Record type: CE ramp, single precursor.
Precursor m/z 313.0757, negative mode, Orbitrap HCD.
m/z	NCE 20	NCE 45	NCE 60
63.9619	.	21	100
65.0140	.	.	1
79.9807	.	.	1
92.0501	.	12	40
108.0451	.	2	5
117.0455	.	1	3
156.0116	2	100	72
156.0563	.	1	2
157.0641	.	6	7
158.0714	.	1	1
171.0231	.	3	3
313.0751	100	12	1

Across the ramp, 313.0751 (C15H13N4O2S-) is the base peak at the low end and 63.9619 (O2S-) at the high end.
adduct: [M-H]-
fragments: 92.0501 C6H6N-, 63.9619 O2S-
formula: C15H14N4O2S
name: sulfaphenazole
smiles: Nc1ccc(S(=O)(=O)Nc2ccnn2-c2ccccc2)cc1
